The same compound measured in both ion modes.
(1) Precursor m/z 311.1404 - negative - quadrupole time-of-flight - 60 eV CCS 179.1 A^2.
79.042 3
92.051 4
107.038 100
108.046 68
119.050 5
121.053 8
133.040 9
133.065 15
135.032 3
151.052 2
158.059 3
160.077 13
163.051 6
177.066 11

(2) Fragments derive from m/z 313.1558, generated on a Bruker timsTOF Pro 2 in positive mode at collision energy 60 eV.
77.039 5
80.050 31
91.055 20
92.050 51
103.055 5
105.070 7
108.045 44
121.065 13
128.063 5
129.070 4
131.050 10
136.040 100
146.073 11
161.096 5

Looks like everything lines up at 312.1477 from 311.1404 as [M-H]-, 312.1485 from 313.1558 as [M+H]+ neutral.
Formula	C18H20N2O3
Fragments	from the [M+H]+ precursor, 136.040 C7H6NO2+, 108.045 C6H6NO+, 92.050 C6H6N+, 91.055 C7H7+, 80.050 C5H6N+
Smiles	COc1ccccc1C1CCN(C(=O)c2cncc(C)c2O)C1
